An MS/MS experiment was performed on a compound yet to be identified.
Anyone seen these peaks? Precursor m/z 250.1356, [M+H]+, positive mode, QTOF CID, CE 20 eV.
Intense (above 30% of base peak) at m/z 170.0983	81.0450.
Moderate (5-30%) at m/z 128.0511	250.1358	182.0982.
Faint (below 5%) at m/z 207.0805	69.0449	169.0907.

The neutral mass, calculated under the [M+H]+ assumption, is 250.1356 - 1.0073 = 249.1283 Da.
10 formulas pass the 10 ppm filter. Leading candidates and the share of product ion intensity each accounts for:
C10H17F2N3O2 -2.2 ppm, 98%
C13H16FN3O +2.3 ppm, 100%
C13H19N3S -6.6 ppm, 98%
C16H15N3 +6.9 ppm, 99%
Annotation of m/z 169.0907 as C9H12FNO+ requires C13H16FN3O; C16H15N3 cannot supply it.
Since C13H16FN3O explains more fragment intensity than any rival, it was chosen (+2.3 ppm, RDBE 7).
Explaining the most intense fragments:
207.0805 C10H10FN3O+, loss of C3H7
182.0982 C10H13FNO+, loss of C3H4N2
170.0983 C9H13FNO+, loss of C4H4N2
128.0511 C6H7FNO+, loss of C7H10N2
81.0450 C4H5N2+, loss of C9H12FNO
Annotated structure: 4-fluoro-N-[(1H-imidazol-2-yl)methyl]-2-propoxyaniline (C13H16FN3O), CCCOc1cc(F)ccc1NCc1ncc[nH]1
